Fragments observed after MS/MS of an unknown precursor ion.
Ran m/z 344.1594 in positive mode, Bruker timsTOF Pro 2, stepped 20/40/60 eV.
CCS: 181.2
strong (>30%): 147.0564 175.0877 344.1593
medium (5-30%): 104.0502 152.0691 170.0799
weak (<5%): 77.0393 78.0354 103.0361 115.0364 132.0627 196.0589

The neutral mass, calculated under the [M+H]+ assumption, is 344.1594 - 1.0073 = 343.1521 Da.
Of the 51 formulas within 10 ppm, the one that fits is C16H20F3N3O2 (+4.0 ppm, RDBE 7).
Working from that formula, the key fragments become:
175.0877 C7H12FN2O2+, loss of C9H9F2N
170.0799 C6H11F3NO+, loss of C10H10N2O
152.0691 C6H9F3N+, loss of C10H12N2O2
132.0627 C6H8F2N+, loss of C10H13FN2O2
Answer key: N-(5-cyclobutylpyridin-2-yl)-4-hydroxy-4-(trifluoromethyl)piperidine-1-carboxamide (C16H20F3N3O2); SMILES O=C(Nc1ccc(C2CCC2)cn1)N1CCC(O)(C(F)(F)F)CC1
